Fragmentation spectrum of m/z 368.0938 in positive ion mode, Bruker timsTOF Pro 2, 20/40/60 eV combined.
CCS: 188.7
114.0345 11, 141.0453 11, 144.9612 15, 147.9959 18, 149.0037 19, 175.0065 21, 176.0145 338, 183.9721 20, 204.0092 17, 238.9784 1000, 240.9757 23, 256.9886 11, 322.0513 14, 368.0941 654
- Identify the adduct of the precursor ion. [M+H]+
- Formula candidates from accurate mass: C18H19F2NOS2 (-3.0 ppm), C17H19Cl2N3O2 (+3.0 ppm), C21H13N5S (-7.2 ppm), C10H24Cl2FN5S2 (+8.5 ppm), C11H24Cl2FN3O3S (-9.3 ppm); 130 CHNOPSFCl formulas within 10 ppm
- Empirical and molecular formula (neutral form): C17H19Cl2N3O2
- Canonical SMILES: CCOCC1CCN(C(=O)c2ccn(-c3ccc(Cl)c(Cl)c3)n2)C1
